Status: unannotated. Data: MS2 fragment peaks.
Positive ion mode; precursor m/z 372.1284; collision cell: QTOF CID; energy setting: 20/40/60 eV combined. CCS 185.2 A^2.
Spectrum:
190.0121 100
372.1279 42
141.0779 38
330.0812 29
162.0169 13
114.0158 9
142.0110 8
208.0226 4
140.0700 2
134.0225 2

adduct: [M+H]+
neutral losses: C3H6 (propene) to 330.0812
formula: C15H16F3N5O3
smiles: CC(C)Oc1nc(C(F)(F)F)ccc1C(=O)N1CCn2c(n[nH]c2=O)C1
